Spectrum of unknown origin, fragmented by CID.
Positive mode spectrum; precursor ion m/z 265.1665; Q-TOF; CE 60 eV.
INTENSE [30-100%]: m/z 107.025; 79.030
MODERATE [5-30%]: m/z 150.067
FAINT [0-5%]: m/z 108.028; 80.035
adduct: [M+H]+
precursor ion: C13H21N4O2+
formula: C13H20N4O2
groups: amide; tertiary amine; morpholine; pyrimidine
smiles: CC1(C)COCCN1CCNC(=O)c1cncnc1
